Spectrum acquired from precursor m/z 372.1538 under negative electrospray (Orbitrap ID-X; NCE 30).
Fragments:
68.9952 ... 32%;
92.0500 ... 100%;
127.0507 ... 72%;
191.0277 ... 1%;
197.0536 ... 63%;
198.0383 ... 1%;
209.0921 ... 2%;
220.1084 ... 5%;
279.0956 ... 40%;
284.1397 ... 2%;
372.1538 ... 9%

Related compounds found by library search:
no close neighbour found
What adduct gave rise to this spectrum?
[M-H]-
Deduce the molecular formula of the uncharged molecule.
C17H22F3N3O3
Calc. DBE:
7
Please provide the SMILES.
CC(C)(NC(=O)C(F)(F)F)C(=O)N1CCC(O)(Cc2ccccn2)CC1
